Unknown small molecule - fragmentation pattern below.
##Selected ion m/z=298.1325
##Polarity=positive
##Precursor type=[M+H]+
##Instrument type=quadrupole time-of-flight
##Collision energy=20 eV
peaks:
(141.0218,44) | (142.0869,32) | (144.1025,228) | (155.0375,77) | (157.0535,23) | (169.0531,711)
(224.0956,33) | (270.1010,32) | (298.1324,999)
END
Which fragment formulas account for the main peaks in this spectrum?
169.0531 C8H10ClN2+, 155.0375 C7H8ClN2+, 144.1025 C7H14NO2+
Looking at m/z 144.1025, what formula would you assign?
C7H14NO2+
What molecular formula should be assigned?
C14H20ClN3O2
Suggested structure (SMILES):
CCOC(=O)CN1CCCN(c2ncccc2Cl)CC1
